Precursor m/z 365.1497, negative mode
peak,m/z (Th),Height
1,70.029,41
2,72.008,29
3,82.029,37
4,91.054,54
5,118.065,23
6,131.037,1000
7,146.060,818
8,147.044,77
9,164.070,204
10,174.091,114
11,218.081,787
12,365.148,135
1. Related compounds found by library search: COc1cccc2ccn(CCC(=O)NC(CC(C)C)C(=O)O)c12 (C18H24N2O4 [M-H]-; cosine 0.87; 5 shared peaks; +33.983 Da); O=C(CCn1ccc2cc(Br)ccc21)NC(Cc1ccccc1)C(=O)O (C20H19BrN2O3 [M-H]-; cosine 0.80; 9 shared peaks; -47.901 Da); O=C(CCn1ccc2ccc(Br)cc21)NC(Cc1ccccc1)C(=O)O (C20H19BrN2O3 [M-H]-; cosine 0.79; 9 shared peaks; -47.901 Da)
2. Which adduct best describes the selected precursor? [M-H]-
3. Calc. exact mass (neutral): 366.1580
4. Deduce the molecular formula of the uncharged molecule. C21H22N2O4
5. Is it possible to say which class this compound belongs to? Carboxylic acids and derivatives / Amino acids, peptides, and analogues
6. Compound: EiM08-13459
7. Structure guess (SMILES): COc1cccc2ccn(CCC(=O)NC(Cc3ccccc3)C(=O)O)c12
8. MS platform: Orbitrap ID-X
9. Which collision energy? merged NCE 20/30/60
